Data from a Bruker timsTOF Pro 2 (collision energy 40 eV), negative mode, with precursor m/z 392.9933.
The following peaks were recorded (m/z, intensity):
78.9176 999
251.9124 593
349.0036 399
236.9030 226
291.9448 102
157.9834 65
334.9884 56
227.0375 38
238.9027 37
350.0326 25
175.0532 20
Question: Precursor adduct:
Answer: [M-H]-
Question: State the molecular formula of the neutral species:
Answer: C13H16BrFN2O4S
Question: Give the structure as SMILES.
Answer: O=S(=O)(NC1CCN(CC(=O)O)CC1)c1ccc(F)c(Br)c1
